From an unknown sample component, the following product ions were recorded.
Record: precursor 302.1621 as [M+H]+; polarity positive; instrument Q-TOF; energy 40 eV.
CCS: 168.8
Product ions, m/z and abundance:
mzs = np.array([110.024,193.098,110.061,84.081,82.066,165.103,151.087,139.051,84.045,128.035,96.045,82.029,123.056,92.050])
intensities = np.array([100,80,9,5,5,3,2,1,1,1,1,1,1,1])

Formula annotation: C15H19N5O2. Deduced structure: Cc1cc(C(=O)N2CCCC2Cn2cc(C3CC3)nn2)no1.
